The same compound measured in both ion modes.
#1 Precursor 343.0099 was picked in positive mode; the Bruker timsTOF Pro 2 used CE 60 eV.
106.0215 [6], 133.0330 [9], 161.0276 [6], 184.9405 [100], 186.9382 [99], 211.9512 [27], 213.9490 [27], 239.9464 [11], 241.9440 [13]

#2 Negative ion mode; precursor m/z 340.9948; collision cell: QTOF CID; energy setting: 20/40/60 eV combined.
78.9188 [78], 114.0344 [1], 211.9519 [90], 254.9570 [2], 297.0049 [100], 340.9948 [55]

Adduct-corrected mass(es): 342.0026 from 343.0099 as [M+H]+, 342.0021 from 340.9948 as [M-H]-.
FORMULA: C13H12BrFN2O3
FRAGMENTS: from the [M+H]+ precursor, 239.9464 C9H4BrFNO+; 211.9512 C8H4BrFN+; 161.0276 C9H4FNO+; 133.0330 C8H4FN+
NAME: (2S)-2-[(5-bromo-4-fluoro-1H-indol-2-yl)formamido]butanoic acid
SMILES: CCC(NC(=O)c1cc2c(F)c(Br)ccc2[nH]1)C(=O)O
